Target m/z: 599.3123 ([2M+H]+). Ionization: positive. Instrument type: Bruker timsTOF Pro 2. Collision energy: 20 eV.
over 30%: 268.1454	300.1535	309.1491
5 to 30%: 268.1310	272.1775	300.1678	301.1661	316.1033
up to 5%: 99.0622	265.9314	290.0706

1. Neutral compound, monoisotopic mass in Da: 299.1521
2. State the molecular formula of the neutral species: C18H21NO3
3. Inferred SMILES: COc1ccccc1CCNC(=O)C(OC)c1ccccc1
